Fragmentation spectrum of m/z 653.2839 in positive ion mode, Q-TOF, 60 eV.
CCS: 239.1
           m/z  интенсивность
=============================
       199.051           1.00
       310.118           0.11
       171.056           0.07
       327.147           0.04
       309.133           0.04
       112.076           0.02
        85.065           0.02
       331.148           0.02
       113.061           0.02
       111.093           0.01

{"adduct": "[2M+H]+", "neutral_mass": "326.1379", "precursor_ion": "C34H37N8O6+", "fragments": "310.118 C17H16N3O3+; 199.051 C11H7N2O2+; 171.056 C10H7N2O+", "formula": "C17H18N4O3", "rdbe": "11", "groups": "amide; lactam; benzene ring", "smiles": "c1(Oc2cccc(C(=O)NC3CCC(=O)NC3C)c2)cnccn1"}
